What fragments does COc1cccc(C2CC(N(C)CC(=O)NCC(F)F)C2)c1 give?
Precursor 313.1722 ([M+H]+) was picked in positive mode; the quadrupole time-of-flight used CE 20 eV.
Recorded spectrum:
30-100%: [161.0969 313.1730 [C16H23F2N2O2+]]
5-30%: [153.0839 [C5H11F2N2O+]]
0-5%: [91.0549 119.0499 204.1390]
Ion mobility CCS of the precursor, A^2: 180.7
